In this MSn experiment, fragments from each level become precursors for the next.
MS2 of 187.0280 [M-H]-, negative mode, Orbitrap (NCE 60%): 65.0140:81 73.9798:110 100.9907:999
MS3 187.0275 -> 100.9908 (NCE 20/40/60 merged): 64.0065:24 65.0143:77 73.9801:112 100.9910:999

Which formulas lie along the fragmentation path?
C7H8ClN2O2- -(C4H6O2)-> C3H2ClN2-
- Formula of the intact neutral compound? C7H9ClN2O2
- In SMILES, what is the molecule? CC(Cn1cc(Cl)cn1)C(=O)O
